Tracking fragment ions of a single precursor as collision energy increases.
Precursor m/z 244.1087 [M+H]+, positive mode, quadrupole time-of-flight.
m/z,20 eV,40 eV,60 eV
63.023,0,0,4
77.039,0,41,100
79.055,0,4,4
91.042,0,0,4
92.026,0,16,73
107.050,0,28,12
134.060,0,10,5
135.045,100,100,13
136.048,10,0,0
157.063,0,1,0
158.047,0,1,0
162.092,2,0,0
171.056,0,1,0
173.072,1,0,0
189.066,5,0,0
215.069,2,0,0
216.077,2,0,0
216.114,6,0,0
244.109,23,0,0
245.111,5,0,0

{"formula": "C13H13N3O2", "name": "5-(ethylamino)-2-(4-methoxyphenyl)-1,3-oxazole-4-carbonitrile", "smiles": "CCNc1oc(-c2ccc(OC)cc2)nc1C#N"}
